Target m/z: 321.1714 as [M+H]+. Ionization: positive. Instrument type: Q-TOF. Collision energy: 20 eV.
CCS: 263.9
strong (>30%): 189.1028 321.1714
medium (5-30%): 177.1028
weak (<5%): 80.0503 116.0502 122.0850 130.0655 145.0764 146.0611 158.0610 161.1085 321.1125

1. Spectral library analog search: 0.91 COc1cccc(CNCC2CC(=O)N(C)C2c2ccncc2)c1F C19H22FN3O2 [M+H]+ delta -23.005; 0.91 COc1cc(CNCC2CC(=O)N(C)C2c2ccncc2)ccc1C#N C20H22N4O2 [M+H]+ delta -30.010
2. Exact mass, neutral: 320.1637
3. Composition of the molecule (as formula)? C19H20N4O
4. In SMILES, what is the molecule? CN1C(=O)CC(CNCc2cccc(C#N)c2)C1c1ccncc1
